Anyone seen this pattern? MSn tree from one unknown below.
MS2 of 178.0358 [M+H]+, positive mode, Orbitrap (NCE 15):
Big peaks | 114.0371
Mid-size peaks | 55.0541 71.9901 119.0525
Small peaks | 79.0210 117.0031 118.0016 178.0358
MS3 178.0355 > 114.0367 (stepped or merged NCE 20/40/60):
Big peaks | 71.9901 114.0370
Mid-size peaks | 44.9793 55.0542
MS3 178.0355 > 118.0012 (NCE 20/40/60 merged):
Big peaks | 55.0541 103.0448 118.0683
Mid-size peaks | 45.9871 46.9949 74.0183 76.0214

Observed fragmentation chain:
C6H12NOS2+ -(CH4OS)-> C5H8NS+
What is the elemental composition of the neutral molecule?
C6H11NOS2
Which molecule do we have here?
4-Methylsulfinylbutyl isothiocyanate
Deduced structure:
C(CCN=C=S)C[S+](C)[O-]
The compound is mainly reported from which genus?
Brassica
